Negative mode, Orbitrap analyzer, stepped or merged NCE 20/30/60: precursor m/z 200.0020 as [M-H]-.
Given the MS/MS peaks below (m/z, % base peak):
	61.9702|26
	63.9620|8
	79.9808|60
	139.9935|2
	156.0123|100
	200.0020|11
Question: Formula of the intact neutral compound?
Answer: C7H7NO4S
Question: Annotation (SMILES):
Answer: NS(=O)(=O)c1ccc(C(=O)O)cc1
Question: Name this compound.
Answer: 4-Sulfamoylbenzoic acid
